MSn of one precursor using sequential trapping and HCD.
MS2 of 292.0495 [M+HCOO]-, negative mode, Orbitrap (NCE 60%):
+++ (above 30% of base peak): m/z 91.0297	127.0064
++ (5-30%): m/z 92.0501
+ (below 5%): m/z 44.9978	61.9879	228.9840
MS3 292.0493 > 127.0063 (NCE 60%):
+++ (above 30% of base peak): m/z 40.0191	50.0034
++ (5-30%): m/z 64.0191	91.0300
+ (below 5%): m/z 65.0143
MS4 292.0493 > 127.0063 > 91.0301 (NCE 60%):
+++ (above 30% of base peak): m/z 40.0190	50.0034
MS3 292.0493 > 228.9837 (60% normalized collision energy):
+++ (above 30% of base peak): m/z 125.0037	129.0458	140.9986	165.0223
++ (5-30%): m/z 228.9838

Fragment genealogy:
C13H11ClN3O3- -(C8H7NO3)-> C5H4ClN2- -(ClH)-> C5H3N2-
Formula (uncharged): C12H10ClN3O. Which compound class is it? Organoheterocyclic compounds > Pyridines and derivatives > Halopyridines. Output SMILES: O=C(Nc1ccccc1)Nc1ccnc(Cl)c1. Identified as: Forchlorfenuron.
